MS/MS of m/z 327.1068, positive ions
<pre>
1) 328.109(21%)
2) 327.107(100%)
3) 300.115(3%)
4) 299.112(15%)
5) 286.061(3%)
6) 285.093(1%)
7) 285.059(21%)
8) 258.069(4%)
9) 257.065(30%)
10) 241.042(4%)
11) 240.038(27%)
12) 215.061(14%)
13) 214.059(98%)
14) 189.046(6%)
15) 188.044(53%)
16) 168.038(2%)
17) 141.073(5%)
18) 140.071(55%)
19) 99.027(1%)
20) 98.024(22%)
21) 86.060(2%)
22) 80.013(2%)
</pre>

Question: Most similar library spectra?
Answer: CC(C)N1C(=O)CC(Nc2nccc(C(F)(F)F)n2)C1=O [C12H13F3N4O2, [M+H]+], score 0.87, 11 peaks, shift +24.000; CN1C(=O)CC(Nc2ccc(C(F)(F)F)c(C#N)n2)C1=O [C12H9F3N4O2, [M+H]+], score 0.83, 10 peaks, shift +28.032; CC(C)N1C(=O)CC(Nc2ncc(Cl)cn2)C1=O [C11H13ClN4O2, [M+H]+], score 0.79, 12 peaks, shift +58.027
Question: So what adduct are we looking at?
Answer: [M+H]+
Question: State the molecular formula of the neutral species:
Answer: C14H13F3N4O2
Question: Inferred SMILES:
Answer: CC(C)N1C(=O)CC(Nc2nc(C(F)(F)F)ccc2C#N)C1=O
Question: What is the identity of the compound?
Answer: 2-{[2,5-dioxo-1-(propan-2-yl)pyrrolidin-3-yl]amino}-6-(trifluoromethyl)pyridine-3-carbonitrile
Question: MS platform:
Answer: Bruker timsTOF Pro 2
Question: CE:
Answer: 20 eV
Question: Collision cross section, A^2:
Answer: 170.2
